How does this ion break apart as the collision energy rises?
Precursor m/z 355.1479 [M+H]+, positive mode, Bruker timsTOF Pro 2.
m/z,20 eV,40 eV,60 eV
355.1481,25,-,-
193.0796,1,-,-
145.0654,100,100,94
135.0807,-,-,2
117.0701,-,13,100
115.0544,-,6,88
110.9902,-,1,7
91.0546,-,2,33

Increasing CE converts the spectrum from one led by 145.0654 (C10H9O+) to one led by 117.0701 (C9H9+).
Question: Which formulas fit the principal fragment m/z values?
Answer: 145.0654 C10H9O+; 117.0701 C9H9+; 115.0544 C9H7+; 91.0546 C7H7+
Question: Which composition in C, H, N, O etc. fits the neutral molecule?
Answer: C20H22N2O2S
Question: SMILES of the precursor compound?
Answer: O=C(c1ccc2c(c1)CCC2)N1CCCN(C(=O)c2cccs2)CC1
